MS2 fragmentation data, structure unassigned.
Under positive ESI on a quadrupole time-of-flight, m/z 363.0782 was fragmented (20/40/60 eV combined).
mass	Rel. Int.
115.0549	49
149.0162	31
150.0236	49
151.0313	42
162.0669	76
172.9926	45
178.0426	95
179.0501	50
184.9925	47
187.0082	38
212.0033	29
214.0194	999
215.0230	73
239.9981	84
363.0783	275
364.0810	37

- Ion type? [M+H]+
- Composition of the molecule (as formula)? C17H16Cl2N4O
- Which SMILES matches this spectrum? n1cc(-c2cc(CN3CCc4cc(Cl)cc(Cl)c4C3)on2)cn1C
